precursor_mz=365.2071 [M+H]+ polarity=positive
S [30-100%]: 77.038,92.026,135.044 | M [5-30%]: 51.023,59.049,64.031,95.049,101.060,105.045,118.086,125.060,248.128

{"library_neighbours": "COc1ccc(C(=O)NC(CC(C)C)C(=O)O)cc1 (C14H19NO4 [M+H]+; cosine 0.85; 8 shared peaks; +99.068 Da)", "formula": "C19H28N2O5", "fragments": "135.044 C8H7O2+, 101.060 C5H9O2+, 95.049 C6H7O+, 92.026 C6H4O+, 77.038 C6H5+", "rdbe": "7", "groups": "ester; amide; methoxy; benzene ring", "smiles": "COC(=O)CCCNC(=O)C(CC(C)C)NC(=O)c1ccc(OC)cc1", "instrument": "Orbitrap ID-X, MSn scans merged into one pseudo-MS2", "collision_energy": "stepped or merged NCE 15/20/40/60"}
